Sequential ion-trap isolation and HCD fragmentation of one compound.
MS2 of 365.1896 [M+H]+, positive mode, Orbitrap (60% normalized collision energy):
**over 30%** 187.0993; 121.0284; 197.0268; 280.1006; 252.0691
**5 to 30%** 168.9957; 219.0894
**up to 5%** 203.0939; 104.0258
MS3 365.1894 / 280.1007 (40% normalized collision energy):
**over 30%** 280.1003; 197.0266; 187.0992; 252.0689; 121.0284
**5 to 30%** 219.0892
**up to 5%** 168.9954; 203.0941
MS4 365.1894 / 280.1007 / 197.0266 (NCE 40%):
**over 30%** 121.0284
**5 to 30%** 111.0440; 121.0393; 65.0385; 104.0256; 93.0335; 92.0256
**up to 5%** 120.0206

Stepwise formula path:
C19H29N2O3S+, minus C5H11N gives C14H18NO3S+, minus C5H9N gives C9H9O3S+
What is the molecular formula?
C19H28N2O3S
Elucidated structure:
CCS(=O)(=O)c1ccc(C(=O)N2CCCC2CN2CCCCC2)cc1
